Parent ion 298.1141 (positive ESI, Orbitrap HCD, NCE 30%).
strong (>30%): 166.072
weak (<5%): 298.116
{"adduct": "[M+H]+", "formula": "C11H15N5O5", "neutral_losses": "C5H8O4 (an anhydropentose) to 166.072", "groups": "alcohol, methoxy, imidazole, pyrimidine", "smiles": "COc1nc(N)c2ncn(C3OC(CO)C(O)C3O)c2n1", "name": "Spongosine", "reported_from": "Vibrio harveyi"}
